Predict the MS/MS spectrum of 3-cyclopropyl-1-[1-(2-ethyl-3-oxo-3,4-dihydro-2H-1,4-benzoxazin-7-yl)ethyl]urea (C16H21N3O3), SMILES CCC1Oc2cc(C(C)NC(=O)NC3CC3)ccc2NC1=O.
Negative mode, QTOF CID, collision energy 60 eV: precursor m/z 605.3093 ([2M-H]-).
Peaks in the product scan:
99.055 44 C4H7N2O-
134.061 149 C8H8NO-
144.046 102 C9H6NO-
151.087 115 C8H11N2O-
174.091 204 C11H12NO-
176.070 69 C10H10NO2-
191.118 81 C11H15N2O-
202.088 755 C12H12NO2-
203.086 30
219.115 948 C12H15N2O2-
302.151 999 C16H20N3O3-
